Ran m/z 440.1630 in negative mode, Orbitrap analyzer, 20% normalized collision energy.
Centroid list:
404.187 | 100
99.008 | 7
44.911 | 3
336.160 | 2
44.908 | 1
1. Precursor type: [M+Cl]-
2. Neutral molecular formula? C25H27NO4
3. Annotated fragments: 404.187 C25H26NO4-
4. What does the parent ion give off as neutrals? ClH (hydrogen chloride) to 404.187
5. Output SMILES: CC1=C(C(=O)OCCCC)C(c2ccco2)C2=C(CC(c3ccccc3)CC2=O)N1
